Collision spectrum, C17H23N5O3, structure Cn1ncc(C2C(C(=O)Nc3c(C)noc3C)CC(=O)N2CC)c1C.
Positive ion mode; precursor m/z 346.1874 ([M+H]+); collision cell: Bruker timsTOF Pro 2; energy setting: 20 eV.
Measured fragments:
mz_values = { 135.093, 163.088, 167.082, 190.098, 191.082, 206.129, 208.145, 209.092, 232.109, 234.124, 250.119, 301.130, 346.189 };
intensity_values = { 3, 3, 5, 7, 2, 21, 7, 9, 3, 100, 15, 13, 3 };
ion = ["C8H11N2+", "C9H11N2O+", "C8H11N2O2+", "C10H12N3O+", "C10H11N2O2+", "C11H16N3O+", "C11H18N3O+", "C10H13N2O3+", "C12H14N3O2+", "C12H16N3O2+", "C12H16N3O3+", "C15H17N4O3+", "C17H24N5O3+"]
